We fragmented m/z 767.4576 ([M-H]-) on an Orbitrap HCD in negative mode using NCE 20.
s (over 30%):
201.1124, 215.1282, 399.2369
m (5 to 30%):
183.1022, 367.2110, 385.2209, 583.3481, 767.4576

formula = C41H68O13
smiles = CCC(O)CC1CCC(C(C)C(=O)OC(C)CC2CCC(C(C)C(=O)OC(C)CC3CCC(C(C)C(=O)OC(C)CC4CCC(C(C)C(=O)O)O4)O3)O2)O1
